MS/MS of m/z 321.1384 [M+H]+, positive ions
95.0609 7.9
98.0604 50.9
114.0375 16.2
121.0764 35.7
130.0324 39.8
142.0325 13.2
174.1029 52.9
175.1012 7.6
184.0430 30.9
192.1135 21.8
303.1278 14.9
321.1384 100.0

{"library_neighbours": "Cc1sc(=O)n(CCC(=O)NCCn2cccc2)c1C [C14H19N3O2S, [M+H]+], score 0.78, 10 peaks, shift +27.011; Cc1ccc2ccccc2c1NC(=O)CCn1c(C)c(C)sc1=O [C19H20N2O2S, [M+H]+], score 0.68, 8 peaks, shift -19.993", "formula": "C15H20N4O2S", "fragments": "174.1029 C10H12N3+; 130.0324 C5H8NOS+; 98.0604 C5H8NO+", "groups": "amide; pyridine; thiazole", "smiles": "Cc1sc(=O)n(CCC(=O)NCCNc2ccccn2)c1C", "instrument": "Bruker timsTOF Pro 2", "collision_energy": "stepped 20/40/60 eV", "ccs": "170.1"}
